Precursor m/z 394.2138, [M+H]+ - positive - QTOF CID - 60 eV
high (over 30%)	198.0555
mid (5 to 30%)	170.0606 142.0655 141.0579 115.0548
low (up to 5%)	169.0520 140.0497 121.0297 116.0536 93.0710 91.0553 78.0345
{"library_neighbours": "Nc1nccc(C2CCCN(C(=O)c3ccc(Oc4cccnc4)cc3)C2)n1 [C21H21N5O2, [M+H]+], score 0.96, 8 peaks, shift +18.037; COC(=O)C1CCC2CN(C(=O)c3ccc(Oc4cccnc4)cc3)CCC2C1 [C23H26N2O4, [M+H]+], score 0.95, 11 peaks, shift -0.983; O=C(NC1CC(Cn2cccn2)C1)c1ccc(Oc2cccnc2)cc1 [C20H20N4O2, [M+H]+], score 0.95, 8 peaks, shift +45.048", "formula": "C23H27N3O3", "fragments": "198.0555 C12H8NO2+; 142.0655 C10H8N+; 141.0579 C10H7N+", "smiles": "NC(=O)CC1CCC2CN(C(=O)c3ccc(Oc4cccnc4)cc3)CCC2C1", "name": "2-{2-[4-(pyridin-3-yloxy)benzoyl]-decahydroisoquinolin-6-yl}acetamide"}
